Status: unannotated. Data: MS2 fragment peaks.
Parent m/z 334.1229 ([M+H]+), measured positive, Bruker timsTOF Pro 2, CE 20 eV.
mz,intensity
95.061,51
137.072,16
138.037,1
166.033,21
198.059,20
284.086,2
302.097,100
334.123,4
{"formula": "C16H19N3O3S", "groups": "ester; amide; methoxy; thiophene; pyrazole", "name": "methyl 4-cyclopropyl-2-[3-(1-methyl-1H-pyrazol-4-yl)propanamido]thiophene-3-carboxylate", "smiles": "COC(=O)c1c(C2CC2)csc1NC(=O)CCc1cnn(C)c1"}
